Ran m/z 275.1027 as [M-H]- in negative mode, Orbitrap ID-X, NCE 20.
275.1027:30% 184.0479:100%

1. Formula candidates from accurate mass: C10H20F3O3P (-0.9 ppm), C12H18F2N2OS (-2.9 ppm), C14H16N2O4 (-3.7 ppm); 11 CHNOPSFCl formulas within 5 ppm
2. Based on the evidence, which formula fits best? C14H16N2O4
3. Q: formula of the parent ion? C14H15N2O4-
4. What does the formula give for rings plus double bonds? 8
5. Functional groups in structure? carboxylic acid; urea; benzene ring; piperidine
6. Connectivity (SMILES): O=C1N2CC(CCC2C(=O)O)N1OCc1ccccc1
